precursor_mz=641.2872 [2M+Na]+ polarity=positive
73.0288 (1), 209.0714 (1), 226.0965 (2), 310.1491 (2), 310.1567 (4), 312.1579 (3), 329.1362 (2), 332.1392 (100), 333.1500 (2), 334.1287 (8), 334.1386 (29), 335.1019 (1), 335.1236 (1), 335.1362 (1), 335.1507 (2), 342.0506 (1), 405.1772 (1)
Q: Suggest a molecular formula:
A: C17H24ClNO2
Q: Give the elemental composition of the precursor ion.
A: C34H48Cl2N2NaO4+
Q: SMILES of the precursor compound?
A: CC(C)CC(=O)NCC1(c2ccc(Cl)cc2)CCOCC1
Q: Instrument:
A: Bruker timsTOF Pro 2
Q: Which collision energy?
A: 40 eV
Q: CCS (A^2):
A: 253.1
